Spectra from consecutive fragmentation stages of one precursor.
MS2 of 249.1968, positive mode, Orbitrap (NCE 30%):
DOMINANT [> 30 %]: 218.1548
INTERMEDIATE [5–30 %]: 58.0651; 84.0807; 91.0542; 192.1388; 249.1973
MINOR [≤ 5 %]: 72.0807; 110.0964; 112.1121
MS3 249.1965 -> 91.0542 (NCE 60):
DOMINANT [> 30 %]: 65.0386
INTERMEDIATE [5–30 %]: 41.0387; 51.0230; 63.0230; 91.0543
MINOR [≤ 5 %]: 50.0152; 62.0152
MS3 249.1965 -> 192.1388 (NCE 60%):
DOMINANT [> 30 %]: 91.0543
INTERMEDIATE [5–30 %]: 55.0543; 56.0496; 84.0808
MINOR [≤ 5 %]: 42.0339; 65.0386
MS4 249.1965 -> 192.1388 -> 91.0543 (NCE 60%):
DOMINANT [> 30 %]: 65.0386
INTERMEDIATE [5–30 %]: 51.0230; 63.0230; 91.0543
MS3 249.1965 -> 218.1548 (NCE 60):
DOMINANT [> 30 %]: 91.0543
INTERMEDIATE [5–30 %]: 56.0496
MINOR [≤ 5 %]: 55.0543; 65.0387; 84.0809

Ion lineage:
C15H25N2O+ -(C8H18N2O)-> C7H7+
C15H25N2O+ -(C3H7N)-> C12H18NO+ -(C5H11NO)-> C7H7+
C15H25N2O+ -(CH5N)-> C14H20NO+
Q: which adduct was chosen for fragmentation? [M+H]+
Neutral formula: C15H24N2O
Write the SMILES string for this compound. CNCCN1CCC(OCc2ccccc2)CC1
